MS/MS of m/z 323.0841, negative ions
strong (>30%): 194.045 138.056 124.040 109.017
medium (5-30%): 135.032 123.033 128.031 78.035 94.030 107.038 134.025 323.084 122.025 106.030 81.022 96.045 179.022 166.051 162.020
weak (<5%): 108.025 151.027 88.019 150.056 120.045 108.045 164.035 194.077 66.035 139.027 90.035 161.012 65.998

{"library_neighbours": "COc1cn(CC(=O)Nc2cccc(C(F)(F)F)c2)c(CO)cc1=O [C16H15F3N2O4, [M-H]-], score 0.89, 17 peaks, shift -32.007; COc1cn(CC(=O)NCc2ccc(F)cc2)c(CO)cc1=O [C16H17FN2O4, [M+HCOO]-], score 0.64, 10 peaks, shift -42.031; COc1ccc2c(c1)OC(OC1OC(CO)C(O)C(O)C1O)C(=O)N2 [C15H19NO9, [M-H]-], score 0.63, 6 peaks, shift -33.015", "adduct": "[M-H]-", "neutral_mass": "324.0922", "formula": "C15H14F2N2O4", "smiles": "COc1cn(CC(=O)Nc2ccc(F)cc2F)c(CO)cc1=O", "instrument": "Orbitrap ID-X, MSn scans merged into one pseudo-MS2", "collision_energy": "NCE 15/20/40/60 merged"}
